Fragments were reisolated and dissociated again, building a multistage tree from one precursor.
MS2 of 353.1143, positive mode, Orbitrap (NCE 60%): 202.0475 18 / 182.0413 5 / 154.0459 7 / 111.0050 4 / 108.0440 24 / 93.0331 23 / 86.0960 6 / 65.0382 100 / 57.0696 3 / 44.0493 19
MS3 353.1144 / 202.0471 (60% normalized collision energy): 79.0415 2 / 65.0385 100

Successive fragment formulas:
C14H20F3N2O3S+, minus C5H13NO2S gives C9H7F3NO+
Adduct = [M+H]+
Formula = C14H19F3N2O3S
Smiles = CCCCN(C)S(=O)(=O)c1ccc(NC(=O)CC(F)(F)F)cc1
